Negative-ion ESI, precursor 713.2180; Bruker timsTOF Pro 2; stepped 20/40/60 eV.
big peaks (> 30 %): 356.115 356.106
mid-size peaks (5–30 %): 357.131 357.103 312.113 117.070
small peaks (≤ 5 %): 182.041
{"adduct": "[2M-H]-", "formula": "C20H20ClNO3", "fragments": "356.106 C20H19ClNO3-; 117.070 C9H9-", "name": "rac-(3R,4R)-1-(2-chloro-4,5-dimethylbenzoyl)-4-phenylpyrrolidine-3-carboxylic acid", "smiles": "Cc1cc(Cl)c(C(=O)N2CC(C(=O)O)C(c3ccccc3)C2)cc1C"}
